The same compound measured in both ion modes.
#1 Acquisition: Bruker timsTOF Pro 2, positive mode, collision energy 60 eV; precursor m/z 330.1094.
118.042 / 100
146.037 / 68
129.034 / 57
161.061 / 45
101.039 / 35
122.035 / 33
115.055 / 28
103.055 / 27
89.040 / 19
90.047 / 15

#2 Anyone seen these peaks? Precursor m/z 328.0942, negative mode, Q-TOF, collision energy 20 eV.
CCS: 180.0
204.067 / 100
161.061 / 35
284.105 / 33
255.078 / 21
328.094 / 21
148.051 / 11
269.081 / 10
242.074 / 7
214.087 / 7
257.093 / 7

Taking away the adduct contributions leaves 329.1021 from 330.1094 as [M+H]+, 329.1015 from 328.0942 as [M-H]-.
Q: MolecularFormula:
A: C16H15N3O5
Q: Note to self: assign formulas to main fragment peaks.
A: from the [M+H]+ precursor, 161.061 C10H9O2+; 146.037 C7H4N3O+; 129.034 C9H5O+; 118.042 C6H4N3+; 101.039 C8H5+
Q: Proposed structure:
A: COc1cccc2c1OCC(C(=O)Nc1ccn(CC(=O)O)n1)=C2
